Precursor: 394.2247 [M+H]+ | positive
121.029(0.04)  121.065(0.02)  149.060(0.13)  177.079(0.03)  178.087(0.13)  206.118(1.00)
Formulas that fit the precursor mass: C16H33Cl2N7 (-0.1 ppm), C10H30F2N9O3P (-0.8 ppm), C22H27N5O2 (+2.4 ppm), C20H26F3N5 (+8.6 ppm); 45 CHNOPSFCl formulas within 10 ppm. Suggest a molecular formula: C22H27N5O2. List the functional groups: amide, tertiary amine, nitrile, benzene ring, pyridine, piperazine. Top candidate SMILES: c1c(OCC)cccc1C(=O)N(C)CCN1CCN(c2ccc(C#N)nc2)CC1. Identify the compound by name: N-{2-[4-(6-cyanopyridin-3-yl)piperazin-1-yl]ethyl}-3-ethoxy-N-methylbenzamide. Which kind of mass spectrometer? Bruker timsTOF Pro 2. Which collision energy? 40 eV. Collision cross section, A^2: 211.8.
